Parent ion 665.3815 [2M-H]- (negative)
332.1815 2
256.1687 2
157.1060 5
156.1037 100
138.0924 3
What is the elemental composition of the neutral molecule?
C19H27NO4
Suggested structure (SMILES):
COc1ccccc1C(C)CC(=O)N1CCCCC1CCC(=O)O
Name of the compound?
3-{1-[3-(2-methoxyphenyl)butanoyl]piperidin-2-yl}propanoic acid
Instrument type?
Bruker timsTOF Pro 2
Energy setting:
60 eV
Collision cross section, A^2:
256.6
